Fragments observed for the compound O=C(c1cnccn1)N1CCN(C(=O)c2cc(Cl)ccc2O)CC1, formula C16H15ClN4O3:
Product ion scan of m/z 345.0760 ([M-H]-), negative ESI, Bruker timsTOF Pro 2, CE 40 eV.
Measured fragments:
{"x": [79.031,122.037,123.021,126.996,151.991,178.989,191.094,196.017,221.048],
 "rel": [22,7,21,76,6,3,17,100,7]}
Collision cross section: 182.4
